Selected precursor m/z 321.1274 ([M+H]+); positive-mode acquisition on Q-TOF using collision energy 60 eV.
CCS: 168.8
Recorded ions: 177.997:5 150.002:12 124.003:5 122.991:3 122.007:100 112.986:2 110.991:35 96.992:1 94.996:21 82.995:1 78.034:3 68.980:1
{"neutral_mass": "320.1195", "precursor_ion": "C16H21N2O3S+", "fragments": "177.997 C8H4NO2S+, 150.002 C7H4NOS+, 122.007 C6H4NS+, 78.034 C5H4N+", "formula": "C16H20N2O3S", "groups": "amide, piperidine, thiophene", "smiles": "CCCOC1CCCN(C(=O)c2ncoc2-c2cccs2)C1"}
